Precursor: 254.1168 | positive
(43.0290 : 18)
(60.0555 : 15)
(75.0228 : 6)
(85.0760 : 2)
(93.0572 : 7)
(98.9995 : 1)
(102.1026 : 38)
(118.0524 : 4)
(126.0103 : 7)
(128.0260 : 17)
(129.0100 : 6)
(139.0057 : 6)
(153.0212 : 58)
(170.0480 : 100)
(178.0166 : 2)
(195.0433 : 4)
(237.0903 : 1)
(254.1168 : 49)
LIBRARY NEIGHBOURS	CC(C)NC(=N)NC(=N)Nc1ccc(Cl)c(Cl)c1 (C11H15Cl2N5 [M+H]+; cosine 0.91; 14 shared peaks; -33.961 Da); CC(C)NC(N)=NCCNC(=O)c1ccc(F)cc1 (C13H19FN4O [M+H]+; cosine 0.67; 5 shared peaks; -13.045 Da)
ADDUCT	[M+H]+
FORMULA	C11H16ClN5
FRAGMENTS	170.0480 C7H9ClN3+; 153.0212 C7H6ClN2+; 128.0260 C6H7ClN+; 126.0103 C6H5ClN+; 93.0572 C6H7N+; 75.0228 C6H3+; 60.0555 CH6N3+; 43.0290 CH3N2+
CLASS	Organic nitrogen compounds > Organonitrogen compounds > Guanidines
NAME	chlorguanide
SMILES	N(C(N)=NC(C)C)=C(N)Nc1ccc(Cl)cc1
INSTRUMENT	Orbitrap ID-X, MSn scans merged into one pseudo-MS2
COLLISION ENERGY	merged NCE 20/30/40/60
